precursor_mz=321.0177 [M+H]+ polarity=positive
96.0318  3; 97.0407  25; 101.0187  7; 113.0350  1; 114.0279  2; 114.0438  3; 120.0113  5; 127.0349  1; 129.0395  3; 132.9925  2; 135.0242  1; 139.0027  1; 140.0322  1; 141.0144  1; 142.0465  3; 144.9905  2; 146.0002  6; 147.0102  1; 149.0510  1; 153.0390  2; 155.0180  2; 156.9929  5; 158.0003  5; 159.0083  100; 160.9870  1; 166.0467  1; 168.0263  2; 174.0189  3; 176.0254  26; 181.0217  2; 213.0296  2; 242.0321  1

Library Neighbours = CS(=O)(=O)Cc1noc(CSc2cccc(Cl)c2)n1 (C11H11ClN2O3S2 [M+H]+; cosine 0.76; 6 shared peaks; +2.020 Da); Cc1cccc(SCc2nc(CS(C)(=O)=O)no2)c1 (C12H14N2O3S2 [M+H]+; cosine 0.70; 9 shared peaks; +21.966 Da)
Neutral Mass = 320.0101
Candidate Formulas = C11H10F2N2O3S2 (+1.0 ppm), C11H6Cl2N8 (+3.7 ppm), C9H9F4O6P (+9.8 ppm); 101 CHNOPSFCl formulas within 10 ppm
Formula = C11H10F2N2O3S2
Fragments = 176.0254 C5H8N2O3S+
Groups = sulfone; thioether; benzene ring; aryl fluoride
Smiles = CS(=O)(=O)Cc1noc(CSc2ccc(F)c(F)c2)n1
Instrument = Bruker timsTOF Pro 2
Collision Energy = 40 eV
Ccs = 161.0
